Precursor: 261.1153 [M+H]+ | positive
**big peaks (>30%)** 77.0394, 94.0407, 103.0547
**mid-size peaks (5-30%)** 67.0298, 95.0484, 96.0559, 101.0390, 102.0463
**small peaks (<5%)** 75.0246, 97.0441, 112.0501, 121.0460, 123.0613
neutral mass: 260.1073
formula: C13H13FN4O
smiles: Nc1nccnc1C(=O)NCCc1cccc(F)c1
instrument: Bruker timsTOF Pro 2
collision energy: 60 eV
